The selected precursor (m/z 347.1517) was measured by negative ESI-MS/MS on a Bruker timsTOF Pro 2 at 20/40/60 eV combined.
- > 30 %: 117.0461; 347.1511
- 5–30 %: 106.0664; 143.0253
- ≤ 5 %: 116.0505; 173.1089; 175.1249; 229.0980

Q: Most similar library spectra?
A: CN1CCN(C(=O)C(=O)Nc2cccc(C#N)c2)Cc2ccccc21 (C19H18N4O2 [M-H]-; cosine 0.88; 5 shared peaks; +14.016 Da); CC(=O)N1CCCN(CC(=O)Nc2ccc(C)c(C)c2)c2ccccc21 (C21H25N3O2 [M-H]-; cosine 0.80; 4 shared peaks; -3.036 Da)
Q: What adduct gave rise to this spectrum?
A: [M-H]-
Q: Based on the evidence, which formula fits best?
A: C20H20N4O2
Q: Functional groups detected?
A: amide; aniline nitrogen; nitrile; benzene ring
Q: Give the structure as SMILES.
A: CC1CN(C)c2ccccc2CN1C(=O)C(=O)Nc1ccc(C#N)cc1
